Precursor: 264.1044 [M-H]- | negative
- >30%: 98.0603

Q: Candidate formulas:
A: C14H16FNO3 (+1.0 ppm), C12H18F3NS (+1.8 ppm), C11H17F2NO4 (-3.3 ppm), C9H20ClN5S (-4.2 ppm), C17H15NO2 (+5.3 ppm); 16 CHNOPSFCl formulas within 10 ppm
Q: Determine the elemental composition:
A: C14H16FNO3
Q: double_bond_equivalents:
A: 7
Q: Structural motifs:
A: carboxylic acid; amide; benzene ring; aryl fluoride
Q: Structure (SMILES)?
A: CN(CCc1ccc(F)cc1)C(=O)C1(C(=O)O)CC1
Q: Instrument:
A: Bruker timsTOF Pro 2
Q: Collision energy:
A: 40 eV
Q: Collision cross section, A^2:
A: 161.4
